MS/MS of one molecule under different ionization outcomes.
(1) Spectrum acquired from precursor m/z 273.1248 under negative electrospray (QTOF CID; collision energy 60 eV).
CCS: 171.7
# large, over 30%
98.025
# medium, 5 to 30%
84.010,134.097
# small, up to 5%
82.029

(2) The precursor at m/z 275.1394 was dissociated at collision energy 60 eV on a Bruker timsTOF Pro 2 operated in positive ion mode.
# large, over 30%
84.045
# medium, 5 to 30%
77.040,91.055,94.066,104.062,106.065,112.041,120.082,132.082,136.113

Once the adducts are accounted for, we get 274.1321 from 273.1248 as [M-H]-, 274.1321 from 275.1394 as [M+H]+.
1. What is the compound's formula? C15H18N2O3
2. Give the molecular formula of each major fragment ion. from the [M+H]+ precursor, 112.041 C5H6NO2+; 94.066 C6H8N+; 91.055 C7H7+; 84.045 C4H6NO+; 77.040 C6H5+
3. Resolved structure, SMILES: C1(=O)CCC(=O)N1CC(=O)Nc1ccc(C(C)C)cc1
4. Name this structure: 2-(2,5-dioxopyrrolidin-1-yl)-N-[4-(propan-2-yl)phenyl]acetamide
